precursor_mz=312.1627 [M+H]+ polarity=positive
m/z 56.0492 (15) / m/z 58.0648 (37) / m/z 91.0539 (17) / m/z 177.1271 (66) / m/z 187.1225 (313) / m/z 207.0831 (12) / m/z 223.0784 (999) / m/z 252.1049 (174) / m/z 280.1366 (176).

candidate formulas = C16H25NO3S (-0.3 ppm), C14H19F2N5O (-1.1 ppm), C11H26ClN5OS (+2.5 ppm), C9H19F6N5 (+3.1 ppm), C13H26FNO4S (-4.0 ppm); 13 CHNOPSFCl formulas within 5 ppm
formula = C16H25NO3S
fragments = 280.1366 C15H22NO2S+, 252.1049 C13H18NO2S+, 223.0784 C12H15O2S+, 58.0648 C3H8N+
smiles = COCCCNS(=O)(=O)c1ccc(C2CCCCC2)cc1
instrument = Orbitrap ID-X
collision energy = NCE 30%
